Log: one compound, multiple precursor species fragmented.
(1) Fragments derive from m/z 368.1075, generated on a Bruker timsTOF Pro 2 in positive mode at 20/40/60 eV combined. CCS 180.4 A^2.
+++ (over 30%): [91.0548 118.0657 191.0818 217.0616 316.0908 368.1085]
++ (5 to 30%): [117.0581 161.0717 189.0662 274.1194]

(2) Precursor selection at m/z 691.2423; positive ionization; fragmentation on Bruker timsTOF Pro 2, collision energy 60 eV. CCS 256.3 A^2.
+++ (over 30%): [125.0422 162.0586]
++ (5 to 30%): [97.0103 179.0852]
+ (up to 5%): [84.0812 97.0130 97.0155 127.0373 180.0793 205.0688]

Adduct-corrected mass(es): 345.1183 from 368.1075 as [M+Na]+, 345.1175 from 691.2423 as [2M+H]+.
Q: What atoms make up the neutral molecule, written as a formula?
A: C14H23N3O3S2
Q: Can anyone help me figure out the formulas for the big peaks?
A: from the [M+Na]+ precursor, 274.1194 C9H21N3NaO3S+, 217.0616 C6H14N2NaO3S+
Q: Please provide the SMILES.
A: CCC(NC(=O)NC1CCN(S(C)(=O)=O)CC1)c1cccs1
